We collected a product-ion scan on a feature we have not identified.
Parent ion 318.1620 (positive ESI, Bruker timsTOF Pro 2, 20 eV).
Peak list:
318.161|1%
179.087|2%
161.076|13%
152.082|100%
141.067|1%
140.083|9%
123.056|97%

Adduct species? [M+H]+
Chemical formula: C17H20FN3O2
Candidate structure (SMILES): CCc1cc(C(=O)NCC2CCOC2c2ccc(F)cc2)[nH]n1
